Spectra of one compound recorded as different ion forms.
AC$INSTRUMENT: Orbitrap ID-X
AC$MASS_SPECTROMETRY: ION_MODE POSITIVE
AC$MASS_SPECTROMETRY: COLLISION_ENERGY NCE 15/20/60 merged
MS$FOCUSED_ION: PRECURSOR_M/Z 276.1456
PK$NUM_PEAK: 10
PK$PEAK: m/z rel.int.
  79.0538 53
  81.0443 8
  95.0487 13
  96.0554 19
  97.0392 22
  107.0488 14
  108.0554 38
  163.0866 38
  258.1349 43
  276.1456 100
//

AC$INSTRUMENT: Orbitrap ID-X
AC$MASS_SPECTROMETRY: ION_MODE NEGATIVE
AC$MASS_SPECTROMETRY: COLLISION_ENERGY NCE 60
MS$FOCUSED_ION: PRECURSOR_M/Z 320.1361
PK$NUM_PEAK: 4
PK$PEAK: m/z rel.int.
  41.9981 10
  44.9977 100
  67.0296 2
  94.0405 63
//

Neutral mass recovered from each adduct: 275.1383 from 276.1456 as [M+H]+; 275.1379 from 320.1361 as [M+HCOO]-.
{"formula": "C13H17N5O2", "fragments": "from the [M+HCOO]- precursor, 94.0405 C4H4N3-", "smiles": "C1(c2nc(C)no2)CC(O)C(CNc2cnccn2)C1"}
